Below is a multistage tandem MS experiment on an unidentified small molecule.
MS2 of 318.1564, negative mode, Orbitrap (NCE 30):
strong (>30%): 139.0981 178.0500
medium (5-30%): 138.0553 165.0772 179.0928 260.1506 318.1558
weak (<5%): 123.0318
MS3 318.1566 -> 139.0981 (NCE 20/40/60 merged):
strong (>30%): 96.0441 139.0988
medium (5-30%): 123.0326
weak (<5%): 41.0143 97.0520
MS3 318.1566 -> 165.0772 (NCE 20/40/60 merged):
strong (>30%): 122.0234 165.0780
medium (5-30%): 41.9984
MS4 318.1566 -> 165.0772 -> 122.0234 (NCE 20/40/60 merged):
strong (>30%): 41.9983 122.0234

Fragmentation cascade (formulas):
C15H20N5O3- -(C9H9NO3)-> C6H11N4-
C15H20N5O3- -(C8H11NO2)-> C7H9N4O- -(C3H7)-> C4H2N4O-
{"adduct": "[M-H]-", "formula": "C15H21N5O3", "smiles": "COc1cn(CC(=O)Nc2n[nH]c(CC(C)C)n2)c(C)cc1=O"}
